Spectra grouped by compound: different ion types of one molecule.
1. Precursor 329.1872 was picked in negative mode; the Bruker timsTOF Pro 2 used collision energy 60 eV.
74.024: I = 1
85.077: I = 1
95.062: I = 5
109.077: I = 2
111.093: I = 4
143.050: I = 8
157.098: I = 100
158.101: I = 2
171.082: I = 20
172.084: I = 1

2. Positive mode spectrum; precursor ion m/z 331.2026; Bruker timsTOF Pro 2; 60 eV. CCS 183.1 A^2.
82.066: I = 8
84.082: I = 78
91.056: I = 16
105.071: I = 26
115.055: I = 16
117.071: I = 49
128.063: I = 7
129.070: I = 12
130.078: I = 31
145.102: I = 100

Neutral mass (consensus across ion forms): 330.1945 from 329.1872 as [M-H]-, 330.1953 from 331.2026 as [M+H]+
Formula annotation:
C19H26N2O3
Determine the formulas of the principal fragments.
from the [M+H]+ precursor, 145.102 C11H13+; 130.078 C10H10+; 117.071 C9H9+; 105.071 C8H9+; 84.082 C5H10N+
Identify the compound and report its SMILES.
O=C(O)CNC1(C)CCN(C(=O)Cc2ccc3c(c2)CCCC3)C1
